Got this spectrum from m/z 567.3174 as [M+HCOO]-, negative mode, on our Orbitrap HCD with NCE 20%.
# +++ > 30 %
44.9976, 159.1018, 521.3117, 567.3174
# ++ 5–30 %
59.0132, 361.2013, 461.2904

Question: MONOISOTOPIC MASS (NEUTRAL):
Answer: 522.3193
Question: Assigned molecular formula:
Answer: C29H46O8
Question: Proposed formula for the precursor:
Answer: C30H47O10-
Question: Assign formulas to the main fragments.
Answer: 521.3117 C29H45O8-, 461.2904 C27H41O6-, 361.2013 C21H29O5-, 159.1018 C8H15O3-, 59.0132 C2H3O2-, 44.9976 CHO2-
Question: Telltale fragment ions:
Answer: 59.0132 = acetate or sugar cross-ring ion
Question: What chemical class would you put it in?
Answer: Steroids and steroid derivatives
Question: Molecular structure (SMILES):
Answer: CC(=O)OC1CC2C(=O)C=C3C(CCC4(C)C(C(C)(O)C(O)CCC(C)(C)O)CCC34O)C2(C)CC1O
Question: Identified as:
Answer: 3-O-Acetyl-20-hydroxyecdysone
Question: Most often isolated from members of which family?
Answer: Asteraceae
